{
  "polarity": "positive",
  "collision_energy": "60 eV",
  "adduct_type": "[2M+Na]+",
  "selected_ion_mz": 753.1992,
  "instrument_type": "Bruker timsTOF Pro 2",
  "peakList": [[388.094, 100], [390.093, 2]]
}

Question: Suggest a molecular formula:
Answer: C16H19N3O5S
